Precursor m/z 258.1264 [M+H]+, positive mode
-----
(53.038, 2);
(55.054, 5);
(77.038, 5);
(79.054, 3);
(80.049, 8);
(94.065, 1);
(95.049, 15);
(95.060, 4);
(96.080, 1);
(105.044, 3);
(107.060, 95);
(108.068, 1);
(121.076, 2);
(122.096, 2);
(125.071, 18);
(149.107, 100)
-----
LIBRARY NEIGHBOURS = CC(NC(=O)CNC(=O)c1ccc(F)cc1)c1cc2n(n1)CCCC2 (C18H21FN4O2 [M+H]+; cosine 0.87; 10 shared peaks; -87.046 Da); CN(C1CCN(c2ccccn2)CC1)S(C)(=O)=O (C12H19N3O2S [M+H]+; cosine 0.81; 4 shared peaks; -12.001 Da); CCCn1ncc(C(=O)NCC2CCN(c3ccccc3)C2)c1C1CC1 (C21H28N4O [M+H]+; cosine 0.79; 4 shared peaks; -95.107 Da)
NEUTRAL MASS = 257.1198
FORMULA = C11H19N3O2S
SMILES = CCS(=O)(=O)NC(C)c1cc2n(n1)CCCC2
INSTRUMENT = Orbitrap ID-X
COLLISION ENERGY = NCE 60
